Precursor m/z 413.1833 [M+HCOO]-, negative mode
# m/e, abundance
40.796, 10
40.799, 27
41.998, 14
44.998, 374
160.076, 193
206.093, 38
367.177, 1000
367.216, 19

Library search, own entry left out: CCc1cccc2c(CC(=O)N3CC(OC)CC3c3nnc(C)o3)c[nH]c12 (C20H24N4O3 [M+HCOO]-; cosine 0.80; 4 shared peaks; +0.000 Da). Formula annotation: C20H24N4O3. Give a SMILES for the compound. C1C(Cn2cccn2)CC(NC(=O)Cc2ccc3c(c2)CCC(=O)N3)C1O. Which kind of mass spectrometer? Orbitrap ID-X. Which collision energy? 20% (normalized).
